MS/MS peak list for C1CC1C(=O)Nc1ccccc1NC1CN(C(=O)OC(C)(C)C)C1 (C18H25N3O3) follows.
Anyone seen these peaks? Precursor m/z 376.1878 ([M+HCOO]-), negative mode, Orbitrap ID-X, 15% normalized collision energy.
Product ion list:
BIG PEAKS: 330.181 [C18H24N3O3-]. MID-SIZE PEAKS: 256.108 [C14H14N3O2-], 44.998 [CHO2-].
